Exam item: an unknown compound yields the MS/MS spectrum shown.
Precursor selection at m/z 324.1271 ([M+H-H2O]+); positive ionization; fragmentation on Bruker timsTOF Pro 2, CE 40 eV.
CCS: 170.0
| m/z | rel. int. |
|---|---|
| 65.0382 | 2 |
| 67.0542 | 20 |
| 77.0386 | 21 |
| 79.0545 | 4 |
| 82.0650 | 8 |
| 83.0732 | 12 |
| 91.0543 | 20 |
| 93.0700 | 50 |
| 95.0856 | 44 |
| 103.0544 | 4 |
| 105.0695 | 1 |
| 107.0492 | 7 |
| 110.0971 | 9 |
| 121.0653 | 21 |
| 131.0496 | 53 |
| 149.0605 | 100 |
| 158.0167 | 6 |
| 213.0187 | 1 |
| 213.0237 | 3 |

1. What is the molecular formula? C16H23NO5S
2. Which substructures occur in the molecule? carboxylic acid; alcohol; sulfonamide; benzene ring
3. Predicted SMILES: Cc1ccc(S(=O)(=O)NCCCC2(O)CCC2)c(C)c1C(=O)O
